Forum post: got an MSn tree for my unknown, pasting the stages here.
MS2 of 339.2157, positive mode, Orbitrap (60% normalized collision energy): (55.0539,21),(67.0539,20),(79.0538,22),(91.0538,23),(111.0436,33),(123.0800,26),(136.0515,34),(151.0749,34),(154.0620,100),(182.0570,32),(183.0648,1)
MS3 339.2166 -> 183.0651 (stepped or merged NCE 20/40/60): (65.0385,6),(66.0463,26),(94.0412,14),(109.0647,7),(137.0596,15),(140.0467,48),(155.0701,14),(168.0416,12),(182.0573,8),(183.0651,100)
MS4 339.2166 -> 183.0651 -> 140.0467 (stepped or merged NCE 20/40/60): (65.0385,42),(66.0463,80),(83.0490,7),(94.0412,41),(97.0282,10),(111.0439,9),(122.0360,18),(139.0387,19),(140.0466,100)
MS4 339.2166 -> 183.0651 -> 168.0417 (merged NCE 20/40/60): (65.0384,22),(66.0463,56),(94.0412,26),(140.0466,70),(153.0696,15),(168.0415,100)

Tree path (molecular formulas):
C19H31O5+ -(C10H20O)-> C9H11O4+ -(C2H3O)-> C7H8O3+
C19H31O5+ -(C10H20O)-> C9H11O4+ -(CH3)-> C8H8O4+
adduct	[M+H]+
formula	C19H30O5
class	Prenol lipids / Quinone and hydroquinone lipids
smiles	COC1=C(OC)C(=O)C(CCCCCCCCCCO)=C(C)C1=O
name	idebenone
